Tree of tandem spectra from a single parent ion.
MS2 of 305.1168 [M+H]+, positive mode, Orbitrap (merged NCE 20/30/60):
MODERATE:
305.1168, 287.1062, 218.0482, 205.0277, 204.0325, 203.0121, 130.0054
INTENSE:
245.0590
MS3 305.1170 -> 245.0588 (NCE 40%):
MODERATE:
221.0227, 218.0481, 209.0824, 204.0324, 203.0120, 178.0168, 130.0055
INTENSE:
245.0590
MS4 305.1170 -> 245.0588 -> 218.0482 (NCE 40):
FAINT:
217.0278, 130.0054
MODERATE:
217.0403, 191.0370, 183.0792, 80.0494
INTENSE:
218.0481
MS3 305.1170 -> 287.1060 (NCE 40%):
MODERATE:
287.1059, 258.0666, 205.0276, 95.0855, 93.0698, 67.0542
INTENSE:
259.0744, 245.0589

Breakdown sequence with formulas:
C15H18ClN4O+ -(C3H8O)-> C12H10ClN4+ -(CHN)-> C11H9ClN3+
C15H18ClN4O+ -(H2O)-> C15H16ClN4+
FORMULA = C15H17ClN4O
NAME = 7-chloro-2-[2-(2-hydroxypropyl)pyrrolidin-1-yl]imidazo[1,2-a]pyridine-3-carbonitrile
SMILES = CC(O)CC1CCCN1c1nc2cc(Cl)ccn2c1C#N
